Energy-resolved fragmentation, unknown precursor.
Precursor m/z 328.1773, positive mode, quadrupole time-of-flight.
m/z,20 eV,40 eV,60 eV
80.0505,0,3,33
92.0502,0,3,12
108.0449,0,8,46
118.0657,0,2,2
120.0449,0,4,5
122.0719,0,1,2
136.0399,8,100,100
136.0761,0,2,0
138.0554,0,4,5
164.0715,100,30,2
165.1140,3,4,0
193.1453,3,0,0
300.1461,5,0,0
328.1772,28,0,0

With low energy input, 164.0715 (C9H10NO2+) is the prominent product ion; with high energy input, 136.0399 (C7H6NO2+) is.
1. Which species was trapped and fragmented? [M+H]+
2. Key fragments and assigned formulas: 164.0715 C9H10NO2+, 136.0399 C7H6NO2+, 108.0449 C6H6NO+, 92.0502 C6H6N+, 80.0505 C5H6N+
3. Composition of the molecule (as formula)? C17H21N5O2
4. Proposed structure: CCOc1nc(C)ccc1C(=O)N1CCN(c2cccnn2)CC1
